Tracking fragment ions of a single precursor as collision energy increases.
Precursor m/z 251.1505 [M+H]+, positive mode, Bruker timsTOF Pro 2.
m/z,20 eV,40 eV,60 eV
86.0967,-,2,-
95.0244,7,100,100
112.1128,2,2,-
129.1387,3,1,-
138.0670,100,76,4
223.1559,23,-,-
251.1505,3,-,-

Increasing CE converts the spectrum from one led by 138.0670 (C6H8N3O+) to one led by 95.0244 (C4H3N2O+).
fragments	223.1559 C11H19N4O+; 138.0670 C6H8N3O+; 95.0244 C4H3N2O+
formula	C12H18N4O2
smiles	CC(C)CC1C(=O)NCCN1C(=O)c1cn[nH]c1
name	3-(2-methylpropyl)-4-(1H-pyrazole-4-carbonyl)piperazin-2-one
